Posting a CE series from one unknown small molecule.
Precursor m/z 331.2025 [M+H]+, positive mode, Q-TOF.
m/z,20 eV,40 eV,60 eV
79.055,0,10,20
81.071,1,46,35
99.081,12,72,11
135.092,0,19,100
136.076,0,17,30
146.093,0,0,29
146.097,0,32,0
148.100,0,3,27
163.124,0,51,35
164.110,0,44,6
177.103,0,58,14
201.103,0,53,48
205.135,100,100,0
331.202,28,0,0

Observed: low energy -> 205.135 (C12H17N2O+) base peak; high energy -> 135.092 (C8H11N2+) base peak.
Major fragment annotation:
205.135 C12H17N2O+; 201.103 C12H13N2O+; 177.103 C10H13N2O+; 164.110 C10H14NO+; 163.124 C10H15N2+; 148.100 C9H12N2+; 146.097 C10H12N+; 136.076 C8H10NO+
Elemental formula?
C19H26N2O3
Deduced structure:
CC(=O)Nc1ccc(C)c2c1CCCN2C(=O)C1CC(C)CCO1
